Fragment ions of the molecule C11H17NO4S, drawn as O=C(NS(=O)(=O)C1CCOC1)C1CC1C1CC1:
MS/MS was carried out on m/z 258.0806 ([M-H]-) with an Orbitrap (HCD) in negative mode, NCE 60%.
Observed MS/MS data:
41.9981 | 100 "CNO-"
63.9620 | 4 "O2S-"
79.9569 | 6 "O3S-"
79.9807 | 5 "H2NO2S-"
124.0762 | 14 "C7H10NO-"
